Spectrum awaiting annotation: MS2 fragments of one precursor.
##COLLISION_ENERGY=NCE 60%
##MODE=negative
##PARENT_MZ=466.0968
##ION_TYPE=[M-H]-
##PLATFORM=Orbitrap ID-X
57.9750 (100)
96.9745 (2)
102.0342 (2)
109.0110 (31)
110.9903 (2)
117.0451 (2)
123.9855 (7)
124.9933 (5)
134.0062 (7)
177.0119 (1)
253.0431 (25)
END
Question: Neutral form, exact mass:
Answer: 467.1052
Question: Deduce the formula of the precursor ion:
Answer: C25H16N5O3S-
Question: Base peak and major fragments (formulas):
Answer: 253.0431 C14H9N2OS-; 123.9855 C5H2NOS-
Question: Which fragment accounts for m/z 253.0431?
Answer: C14H9N2OS-
Question: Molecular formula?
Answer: C25H17N5O3S
Question: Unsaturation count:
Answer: 20
Question: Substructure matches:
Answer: amide; benzene ring; pyridine; furan; pyrimidine
Question: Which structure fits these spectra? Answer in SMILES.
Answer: O=C(NN=Cc1ccc(Sc2nc3ccccc3c(=O)n2-c2ccccc2)o1)c1ccncc1
